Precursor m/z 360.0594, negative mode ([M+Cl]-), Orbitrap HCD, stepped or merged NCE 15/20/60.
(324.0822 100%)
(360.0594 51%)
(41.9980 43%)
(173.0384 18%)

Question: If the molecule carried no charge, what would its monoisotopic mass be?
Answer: 325.0896
Question: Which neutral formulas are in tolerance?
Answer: C14H13F6NO (-0.4 ppm), C14H16FN3O3S (+1.1 ppm), C14H14ClF2N5 (-1.8 ppm), C10H15N9S2 (+2.5 ppm), C8H17FN7O2PS (+4.3 ppm); 34 CHNOPSFCl formulas within 5 ppm
Question: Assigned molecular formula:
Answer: C14H16FN3O3S
Question: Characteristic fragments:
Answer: 41.9980 = cyanate
Question: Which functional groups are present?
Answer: amide, thioether, benzene ring, aryl fluoride
Question: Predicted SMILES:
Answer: CCOCCSc1nnc(CNC(=O)c2ccc(F)cc2)o1
